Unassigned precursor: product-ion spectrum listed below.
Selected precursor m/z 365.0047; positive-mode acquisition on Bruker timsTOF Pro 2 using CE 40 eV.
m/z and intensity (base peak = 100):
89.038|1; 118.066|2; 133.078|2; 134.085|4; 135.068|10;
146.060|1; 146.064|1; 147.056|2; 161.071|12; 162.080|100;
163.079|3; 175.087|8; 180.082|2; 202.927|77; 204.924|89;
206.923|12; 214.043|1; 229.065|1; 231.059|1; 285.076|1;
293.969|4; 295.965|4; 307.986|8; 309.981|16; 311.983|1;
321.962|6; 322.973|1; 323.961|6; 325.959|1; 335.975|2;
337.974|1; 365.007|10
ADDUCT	[M+H]+
FORMULA	C16H14BrClN2O
SMILES	c12cc(NCc3ccc(Br)cc3Cl)ccc1CN(C)C2=O
